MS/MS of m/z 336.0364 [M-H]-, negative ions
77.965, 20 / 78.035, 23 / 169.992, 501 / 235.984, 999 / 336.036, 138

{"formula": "C12H13F2NO6S", "precursor_ion": "C12H12F2NO6S-", "fragments": "235.984 C7H4F2NO4S-, 169.992 C6H4NO3S-", "smiles": "CC(C)(CC(=O)O)NS(=O)(=O)c1ccc2c(c1)OC(F)(F)O2", "instrument": "Bruker timsTOF Pro 2", "collision_energy": "stepped 20/40/60 eV", "ccs": "166.4"}
